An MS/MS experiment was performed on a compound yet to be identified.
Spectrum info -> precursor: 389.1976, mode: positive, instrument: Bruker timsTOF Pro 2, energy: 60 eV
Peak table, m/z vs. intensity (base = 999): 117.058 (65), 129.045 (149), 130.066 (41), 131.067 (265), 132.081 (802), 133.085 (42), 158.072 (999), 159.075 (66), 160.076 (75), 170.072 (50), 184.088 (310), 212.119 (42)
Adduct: [M+H]+
Neutral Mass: 388.1899
Fragments: 212.119 C13H14N3+, 184.088 C11H10N3+, 170.072 C10H8N3+, 160.076 C10H10NO+, 158.072 C9H8N3+, 132.081 C9H10N+, 129.045 C8H5N2+, 117.058 C8H7N+
Formula: C23H24N4O2
Smiles: CN1CCc2ccc(C(=O)OC3CCN(c4nncc5ccccc45)CC3)cc21
Name: 1-(phthalazin-1-yl)piperidin-4-yl 1-methyl-2,3-dihydro-1H-indole-6-carboxylate
